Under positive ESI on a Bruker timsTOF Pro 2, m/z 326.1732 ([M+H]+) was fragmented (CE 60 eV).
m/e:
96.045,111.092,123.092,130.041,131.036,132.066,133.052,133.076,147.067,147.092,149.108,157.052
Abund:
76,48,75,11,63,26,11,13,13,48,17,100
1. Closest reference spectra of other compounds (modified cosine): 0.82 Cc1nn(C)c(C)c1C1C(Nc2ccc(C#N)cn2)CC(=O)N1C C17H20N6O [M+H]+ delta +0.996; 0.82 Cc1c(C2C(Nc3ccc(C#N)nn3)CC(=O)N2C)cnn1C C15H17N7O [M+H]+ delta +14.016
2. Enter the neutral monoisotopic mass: 325.1651
3. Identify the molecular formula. C16H19N7O
4. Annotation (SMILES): Cc1nn(C)c(C)c1C1C(Nc2ccc(C#N)nn2)CC(=O)N1C
